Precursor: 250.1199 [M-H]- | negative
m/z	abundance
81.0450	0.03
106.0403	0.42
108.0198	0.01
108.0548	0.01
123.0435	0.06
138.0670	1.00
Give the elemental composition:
C12H17N3O3
Putative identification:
rac-(1R,2S)-2-[(4-methoxy-6-methylpyrimidin-2-yl)amino]cyclopentane-1-carboxylic acid
Which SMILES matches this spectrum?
C1CCC(Nc2nc(C)cc(OC)n2)C1C(=O)O
Instrument:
Bruker timsTOF Pro 2
Which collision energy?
40 eV
CCS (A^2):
166.1
